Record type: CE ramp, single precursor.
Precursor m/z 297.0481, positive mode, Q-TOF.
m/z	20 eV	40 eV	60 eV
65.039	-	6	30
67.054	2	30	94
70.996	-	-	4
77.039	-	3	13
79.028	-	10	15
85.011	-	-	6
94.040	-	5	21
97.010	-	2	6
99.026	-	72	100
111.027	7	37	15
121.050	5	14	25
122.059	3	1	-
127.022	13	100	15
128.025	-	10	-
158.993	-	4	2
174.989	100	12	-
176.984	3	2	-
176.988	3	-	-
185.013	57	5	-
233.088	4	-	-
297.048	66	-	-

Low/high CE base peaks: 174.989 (C6H7O2S2+) / 99.026 (C5H7S+).
What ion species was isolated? [M+H]+. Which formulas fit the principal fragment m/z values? 185.013 C5H5N4O2S+, 174.989 C6H7O2S2+, 121.050 C5H5N4+, 111.027 C6H7S+, 99.026 C5H7S+, 94.040 C4H4N3+, 79.028 C4H3N2+. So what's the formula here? C11H12N4O2S2. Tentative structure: Cc1cc(S(=O)(=O)Nc2c(C#N)cnn2C)sc1C.
